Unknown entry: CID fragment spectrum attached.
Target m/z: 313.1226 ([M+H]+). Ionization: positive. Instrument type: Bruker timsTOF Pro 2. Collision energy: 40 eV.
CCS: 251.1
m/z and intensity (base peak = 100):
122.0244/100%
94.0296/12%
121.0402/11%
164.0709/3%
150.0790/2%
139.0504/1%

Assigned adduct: [M+H]+. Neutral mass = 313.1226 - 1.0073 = 312.1153 Da.
Taking C14H20N2O4S from the 49 candidates at 10 ppm (+3.0 ppm error, RDBE 6).
Given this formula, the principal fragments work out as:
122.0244 C6H4NO2+, loss of C8H17NO2S
121.0402 C6H5N2O+, loss of C8H16O3S
94.0296 C5H4NO+, loss of C9H17NO3S
Substructures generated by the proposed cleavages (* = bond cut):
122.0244 *Oc1ncccc1C(*)=O
121.0402 *NC(=O)c1cccnc1*
94.0296 *Oc1ncccc1*
Correct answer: CC(C)Oc1ncccc1C(=O)NC1(C)CCS(=O)(=O)C1 with formula C14H20N2O4S
